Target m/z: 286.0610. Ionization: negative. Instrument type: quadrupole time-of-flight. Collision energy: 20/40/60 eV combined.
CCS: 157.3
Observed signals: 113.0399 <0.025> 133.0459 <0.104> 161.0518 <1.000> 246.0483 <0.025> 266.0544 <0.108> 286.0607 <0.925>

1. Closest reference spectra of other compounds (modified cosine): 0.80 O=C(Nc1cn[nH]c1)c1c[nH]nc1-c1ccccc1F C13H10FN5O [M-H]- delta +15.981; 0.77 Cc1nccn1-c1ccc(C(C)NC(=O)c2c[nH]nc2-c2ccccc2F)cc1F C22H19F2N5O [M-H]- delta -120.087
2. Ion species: [M-H]-
3. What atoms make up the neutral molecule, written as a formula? C12H9F4N3O
4. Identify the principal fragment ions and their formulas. 266.0544 C12H7F3N3O-; 161.0518 C9H6FN2-
5. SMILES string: O=C(NCC(F)(F)F)c1c[nH]nc1-c1ccc(F)cc1
